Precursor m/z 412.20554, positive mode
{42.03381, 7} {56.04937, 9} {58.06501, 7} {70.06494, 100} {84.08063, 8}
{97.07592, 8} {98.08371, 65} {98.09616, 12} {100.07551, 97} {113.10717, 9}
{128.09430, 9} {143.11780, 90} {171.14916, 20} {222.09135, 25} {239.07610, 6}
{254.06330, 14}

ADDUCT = [M+H]+
CANDIDATE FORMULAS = C23H29N3O2S (+0.5 ppm), C20H33ClF3NS (+2.0 ppm), C11H29F3N7O4P (+2.9 ppm), C25H30ClNO2 (+4.3 ppm); 45 CHNOPSFCl formulas within 5 ppm
FORMULA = C23H29N3O2S
PRECURSOR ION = C23H30N3O2S+
RDBE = 11
CLASS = Organoheterocyclic compounds > Benzothiazines > Phenothiazines
NAME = Acetophenazine
SMILES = CC(=O)c1ccc2c(c1)N(CCCN1CCN(CCO)CC1)c1ccccc1S2
INSTRUMENT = Orbitrap ID-X
COLLISION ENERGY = NCE 60%
